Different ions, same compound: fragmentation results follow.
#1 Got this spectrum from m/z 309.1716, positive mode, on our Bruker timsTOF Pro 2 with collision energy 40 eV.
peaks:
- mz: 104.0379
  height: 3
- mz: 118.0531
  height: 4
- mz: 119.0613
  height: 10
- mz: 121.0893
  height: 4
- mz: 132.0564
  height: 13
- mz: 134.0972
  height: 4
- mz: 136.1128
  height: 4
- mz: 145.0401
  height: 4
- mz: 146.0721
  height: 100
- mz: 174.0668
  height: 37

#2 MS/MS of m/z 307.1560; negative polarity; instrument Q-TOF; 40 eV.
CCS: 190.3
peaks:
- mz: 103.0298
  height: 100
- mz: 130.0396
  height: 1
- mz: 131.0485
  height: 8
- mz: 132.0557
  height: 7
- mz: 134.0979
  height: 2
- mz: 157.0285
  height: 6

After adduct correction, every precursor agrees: 308.1643 from 309.1716 as [M+H]+, 308.1633 from 307.1560 as [M-H]-.
Formula: C18H20N4O
Fragments: from the [M-H]- precursor, 157.0285 C8H3N3O-, 132.0557 C7H6N3-, 131.0485 C9H7O-, 103.0298 C6H3N2-
Smiles: Cc1cc(C)c(NC(=O)CN(C)c2ccc(C#N)nc2)c(C)c1
Name: 2-[(6-cyanopyridin-3-yl)(methyl)amino]-N-(2,4,6-trimethylphenyl)acetamide
